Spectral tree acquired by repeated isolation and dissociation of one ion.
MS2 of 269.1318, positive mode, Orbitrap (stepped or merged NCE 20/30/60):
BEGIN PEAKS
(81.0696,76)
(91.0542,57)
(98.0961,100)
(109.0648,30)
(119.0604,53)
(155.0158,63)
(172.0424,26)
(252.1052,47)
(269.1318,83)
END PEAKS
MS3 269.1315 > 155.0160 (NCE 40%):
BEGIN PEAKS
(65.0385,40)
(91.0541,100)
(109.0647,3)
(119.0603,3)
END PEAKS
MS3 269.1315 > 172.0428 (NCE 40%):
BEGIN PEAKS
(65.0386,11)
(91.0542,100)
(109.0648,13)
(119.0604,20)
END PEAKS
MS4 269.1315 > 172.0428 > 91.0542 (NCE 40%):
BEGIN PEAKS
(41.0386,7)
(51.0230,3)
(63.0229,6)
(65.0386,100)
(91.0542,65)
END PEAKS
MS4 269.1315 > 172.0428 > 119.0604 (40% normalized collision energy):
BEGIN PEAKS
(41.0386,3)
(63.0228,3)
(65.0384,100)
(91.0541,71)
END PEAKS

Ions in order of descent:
C13H21N2O2S+ -(C6H14N2)-> C7H7O2S+
C13H21N2O2S+ -(C6H11N)-> C7H10NO2S+ -(H3NO2S)-> C7H7+
{"adduct": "[M+H]+", "formula": "C13H20N2O2S", "smiles": "Cc1ccc(S(=O)(=O)NC2CCCCC2N)cc1"}
